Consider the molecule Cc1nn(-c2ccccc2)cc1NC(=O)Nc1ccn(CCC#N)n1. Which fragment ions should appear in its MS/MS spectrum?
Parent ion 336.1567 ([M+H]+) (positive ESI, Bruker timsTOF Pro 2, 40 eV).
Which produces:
200.0824 100 C11H10N3O+
183.0556 4 C11H7N2O+
182.0716 6 C11H8N3+
174.1031 6 C10H12N3+
173.0715 4
172.0877 8 C10H10N3+
157.0766 36 C10H9N2+
155.0610 3 C10H7N2+
145.0764 5 C9H9N2+
137.0826 5 C6H9N4+
131.0608 5
130.0654 14
128.0501 3 C9H6N+
116.0500 3
97.0403 5
96.0561 3 C4H6N3+
93.0575 4
92.0497 3
84.0562 17 C3H6N3+
81.0453 4 C4H5N2+
